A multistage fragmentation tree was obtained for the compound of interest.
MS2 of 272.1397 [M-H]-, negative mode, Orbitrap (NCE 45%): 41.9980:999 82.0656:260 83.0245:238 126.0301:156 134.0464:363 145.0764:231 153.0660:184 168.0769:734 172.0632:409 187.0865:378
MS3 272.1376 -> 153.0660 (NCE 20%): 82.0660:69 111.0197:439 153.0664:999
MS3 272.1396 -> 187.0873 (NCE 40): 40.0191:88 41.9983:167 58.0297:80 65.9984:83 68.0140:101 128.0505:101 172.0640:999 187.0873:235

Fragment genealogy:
C15H18N3O2- -(C8H9N)-> C7H9N2O2-
Question: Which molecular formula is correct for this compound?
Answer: C15H19N3O2
Question: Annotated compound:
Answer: Mavacamten
Question: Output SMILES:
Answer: CC(Nc1cc(=O)n(C(C)C)c(=O)[nH]1)c1ccccc1
